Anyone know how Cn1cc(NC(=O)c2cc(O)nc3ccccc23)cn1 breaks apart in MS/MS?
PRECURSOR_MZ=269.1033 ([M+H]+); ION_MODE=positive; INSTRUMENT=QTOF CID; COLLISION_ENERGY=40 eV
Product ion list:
89.039:6 96.056:5[C4H6N3+] 116.050:100[C8H6N+] 127.042:3[C9H5N+] 128.049:7[C9H6N+] 144.045:32[C9H6NO+] 145.053:27 172.040:11[C10H6NO2+]
CCS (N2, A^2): 166.3
